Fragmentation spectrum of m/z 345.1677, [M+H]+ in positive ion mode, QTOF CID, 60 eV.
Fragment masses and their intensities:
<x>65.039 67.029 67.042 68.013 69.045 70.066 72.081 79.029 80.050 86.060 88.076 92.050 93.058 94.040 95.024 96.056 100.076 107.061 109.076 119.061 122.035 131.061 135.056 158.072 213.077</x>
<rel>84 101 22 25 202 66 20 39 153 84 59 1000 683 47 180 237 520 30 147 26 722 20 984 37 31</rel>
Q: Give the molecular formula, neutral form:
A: C16H20N6O3
Q: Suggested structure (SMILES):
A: O=C(NCc1cccnc1)Nc1cnn(CC(=O)N2CCOCC2)c1
